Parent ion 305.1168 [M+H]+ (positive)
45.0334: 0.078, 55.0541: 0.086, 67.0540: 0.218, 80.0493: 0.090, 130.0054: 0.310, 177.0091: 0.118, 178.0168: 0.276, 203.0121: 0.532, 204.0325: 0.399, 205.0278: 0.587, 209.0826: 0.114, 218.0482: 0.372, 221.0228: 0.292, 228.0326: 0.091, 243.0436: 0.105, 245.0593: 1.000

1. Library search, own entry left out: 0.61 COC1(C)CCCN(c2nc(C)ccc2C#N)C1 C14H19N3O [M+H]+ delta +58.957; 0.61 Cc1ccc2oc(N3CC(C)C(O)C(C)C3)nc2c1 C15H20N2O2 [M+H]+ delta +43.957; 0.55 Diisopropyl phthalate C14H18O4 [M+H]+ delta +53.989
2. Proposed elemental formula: C15H17ClN4O
3. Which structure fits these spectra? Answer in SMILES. CC(O)CC1CCCN1c1nc2cc(Cl)ccn2c1C#N
4. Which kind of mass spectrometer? Orbitrap ID-X
5. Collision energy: NCE 60
